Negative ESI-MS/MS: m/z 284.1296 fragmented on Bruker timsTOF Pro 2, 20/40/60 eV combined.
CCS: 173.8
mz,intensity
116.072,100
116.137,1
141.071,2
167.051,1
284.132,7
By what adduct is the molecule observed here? [M-H]-
Candidate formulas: C10H19N7OS (-1.1 ppm), C17H19NO3 (+1.3 ppm), C10H25ClN3O2P (-1.5 ppm); 25 CHNOPSFCl formulas within 10 ppm
Write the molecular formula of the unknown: C17H19NO3
Which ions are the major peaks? 116.072 C5H10NO2-
Annotation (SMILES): c1ccc2cccc(CC(=O)NC(C(=O)O)C(C)C)c2c1
Exam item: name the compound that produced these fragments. (2S)-3-methyl-2-[2-(naphthalen-1-yl)acetamido]butanoic acid
